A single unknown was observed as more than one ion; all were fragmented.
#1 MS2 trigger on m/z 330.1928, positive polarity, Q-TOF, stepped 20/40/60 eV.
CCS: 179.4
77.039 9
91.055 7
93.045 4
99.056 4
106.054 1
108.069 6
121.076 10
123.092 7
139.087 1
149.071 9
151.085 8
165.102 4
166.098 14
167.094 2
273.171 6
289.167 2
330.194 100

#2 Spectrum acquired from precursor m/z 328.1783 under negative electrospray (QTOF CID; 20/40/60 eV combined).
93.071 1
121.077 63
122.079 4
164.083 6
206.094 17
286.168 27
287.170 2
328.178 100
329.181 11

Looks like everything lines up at 329.1855 from 330.1928 as [M+H]+, 329.1856 from 328.1783 as [M-H]- neutral.
{"formula": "C17H23N5O2", "fragments": "from the [M+H]+ precursor, 166.098 C8H12N3O+; 151.085 C8H11N2O+; 149.071 C8H9N2O+; 121.076 C7H9N2+; 77.039 C6H5+", "smiles": "Cc1nnc(CC)cc1C(=O)NC1CCC(Cc2nnc(C)o2)C1"}
